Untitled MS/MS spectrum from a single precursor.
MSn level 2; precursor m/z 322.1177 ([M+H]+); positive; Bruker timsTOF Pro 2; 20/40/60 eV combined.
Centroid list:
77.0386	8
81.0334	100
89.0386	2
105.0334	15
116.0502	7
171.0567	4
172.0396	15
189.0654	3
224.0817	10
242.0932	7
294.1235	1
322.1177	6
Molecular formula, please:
C18H15N3O3
Compound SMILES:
N#CCCN(Cc1ccco1)C(=O)c1cc(-c2ccccc2)on1
What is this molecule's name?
N-(2-cyanoethyl)-N-[(furan-2-yl)methyl]-5-phenyl-1,2-oxazole-3-carboxamide
